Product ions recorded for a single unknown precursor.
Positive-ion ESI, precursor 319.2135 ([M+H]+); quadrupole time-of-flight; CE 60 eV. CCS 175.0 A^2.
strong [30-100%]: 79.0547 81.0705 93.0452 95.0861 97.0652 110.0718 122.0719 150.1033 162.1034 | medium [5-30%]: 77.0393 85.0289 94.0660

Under [M+H]+, neutral M equals 319.2135 - 1.0073 = 318.2062 Da.
My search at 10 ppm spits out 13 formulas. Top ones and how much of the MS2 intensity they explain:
C10H26N10S -0.1 ppm, 73%
C17H26N4O2 +2.0 ppm, 100%
C10H23FN10O +6.9 ppm, 79%
C12H24F2N8 -9.4 ppm, 73%
C15H25F3N4 +9.7 ppm, 73%
Formula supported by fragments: C17H26N4O2, +2.0 ppm, RDBE 7.
Identify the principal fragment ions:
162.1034 C9H12N3+, loss of C8H15NO2
150.1033 C8H12N3+, loss of C9H15NO2
122.0719 C6H8N3+, loss of C11H19NO2
110.0718 C5H8N3+, loss of C12H19NO2
81.0705 C6H9+, loss of C11H18N4O2
Which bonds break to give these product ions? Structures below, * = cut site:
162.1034 *Cc1nnc(C2CC2)n1C1CC1
150.1033 *c1nnc(C2CC2)n1C1CC1
Record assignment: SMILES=O=C(CCC1CCCCO1)NCc1nnc(C2CC2)n1C1CC1; formula=C17H26N4O2
